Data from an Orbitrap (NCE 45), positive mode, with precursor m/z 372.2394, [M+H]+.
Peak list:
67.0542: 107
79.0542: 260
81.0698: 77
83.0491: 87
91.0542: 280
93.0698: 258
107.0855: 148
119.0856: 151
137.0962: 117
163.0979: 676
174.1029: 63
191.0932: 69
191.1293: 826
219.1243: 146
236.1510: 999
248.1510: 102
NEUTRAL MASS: 371.2321
PRECURSOR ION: C20H30N5O2+
FRAGMENTS: 236.1510 C11H18N5O+, 191.1293 C10H15N4+, 163.0979 C8H11N4+, 91.0542 C7H7+, 79.0542 C6H7+
FORMULA: C20H29N5O2
SMILES: Cc1nc(C(=O)N2CC=CCC23CCOCC3)nc(N2CCC(N)C2)c1C
